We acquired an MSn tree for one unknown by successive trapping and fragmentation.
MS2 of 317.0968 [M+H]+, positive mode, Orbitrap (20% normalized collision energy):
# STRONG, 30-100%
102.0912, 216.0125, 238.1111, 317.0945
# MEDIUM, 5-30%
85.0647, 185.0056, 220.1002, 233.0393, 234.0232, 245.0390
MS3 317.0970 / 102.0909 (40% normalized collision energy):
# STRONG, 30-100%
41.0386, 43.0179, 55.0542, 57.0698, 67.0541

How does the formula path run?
C13H18FN2O4S+, minus C8H6FNO3S gives C5H12NO+
Q: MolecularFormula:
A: C13H17FN2O4S
Q: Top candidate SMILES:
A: N(c1ccc(F)cc1C(=O)NC1CCOCC1)S(C)(=O)=O
